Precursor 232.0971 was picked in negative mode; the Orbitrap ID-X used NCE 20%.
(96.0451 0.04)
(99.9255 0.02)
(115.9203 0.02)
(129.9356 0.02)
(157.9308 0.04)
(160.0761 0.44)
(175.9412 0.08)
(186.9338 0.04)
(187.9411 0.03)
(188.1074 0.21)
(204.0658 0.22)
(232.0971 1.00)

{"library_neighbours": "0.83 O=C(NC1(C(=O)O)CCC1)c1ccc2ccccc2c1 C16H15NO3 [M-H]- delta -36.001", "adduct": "[M-H]-", "neutral_mass": "233.1052", "formula": "C13H15NO3", "precursor_ion": "C13H14NO3-", "fragments": "204.0658 C11H10NO3-, 188.1074 C12H14NO-, 160.0761 C10H10NO-", "smiles": "Cc1cccc(C(=O)NC2(C(=O)O)CCC2)c1"}
